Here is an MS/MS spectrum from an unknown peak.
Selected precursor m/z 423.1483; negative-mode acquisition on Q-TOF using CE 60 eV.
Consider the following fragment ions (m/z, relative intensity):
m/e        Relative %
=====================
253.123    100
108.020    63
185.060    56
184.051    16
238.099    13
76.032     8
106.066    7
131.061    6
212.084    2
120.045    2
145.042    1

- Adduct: [M-H]-
- exact_mass_neutral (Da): 424.1569
- Formula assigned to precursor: C22H23N4O3S-
- Main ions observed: 238.099 C14H12N3O-; 184.051 C10H6N3O-; 108.020 C4H2N3O-
- How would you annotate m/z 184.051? C10H6N3O-
- The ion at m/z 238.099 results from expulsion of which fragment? C8H11NO2S
- What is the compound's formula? C22H24N4O3S
- How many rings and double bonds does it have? 13
- Predicted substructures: amide; aniline nitrogen; sulfonamide; benzene ring; pyrazole
- Deduced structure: CC(C1CC1)n1nccc1NC(=O)c1cccc(S(=O)(=O)N(C)c2ccccc2)c1
